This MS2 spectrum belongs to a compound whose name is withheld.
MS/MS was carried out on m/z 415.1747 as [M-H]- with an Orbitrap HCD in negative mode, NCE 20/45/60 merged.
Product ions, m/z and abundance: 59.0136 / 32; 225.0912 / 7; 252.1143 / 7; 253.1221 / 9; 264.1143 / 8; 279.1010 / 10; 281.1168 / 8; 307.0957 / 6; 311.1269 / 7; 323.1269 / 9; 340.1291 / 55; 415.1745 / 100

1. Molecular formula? C23H28O7
2. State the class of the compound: Lipids and lipid-like molecules / Steroids and steroid derivatives
3. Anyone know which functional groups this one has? ester; ketone; phenol; alcohol; methoxy; benzene ring
4. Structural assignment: COC(=O)C1(C)C(=O)C=CC2(C)c3c(O)cc(C(C)C)cc3C(O)C(OC(C)=O)C12
5. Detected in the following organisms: Leonurus sibiricus, Chaiturus marrubiastrum
